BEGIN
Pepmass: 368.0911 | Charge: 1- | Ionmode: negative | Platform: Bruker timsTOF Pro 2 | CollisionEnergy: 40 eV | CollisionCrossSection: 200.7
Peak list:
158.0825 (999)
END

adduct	[M-H]-
neutral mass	369.0979
candidate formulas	C17H20ClNO6 (+1.3 ppm), C12H21Cl2N5O4 (+3.6 ppm), C13H13F2N7O4 (-3.6 ppm), C8H19ClF3N7O2S (+6.0 ppm), C14H19F4N3S2 (+7.4 ppm); 124 CHNOPSFCl formulas within 10 ppm
formula	C17H20ClNO6
fragments	158.0825 C7H12NO3-
groups	carboxylic acid, amide, benzene ring, aryl chloride
smiles	O=C(O)CN(C(=O)Cc1cc(Cl)c2c(c1)OCCO2)C1CCOCC1
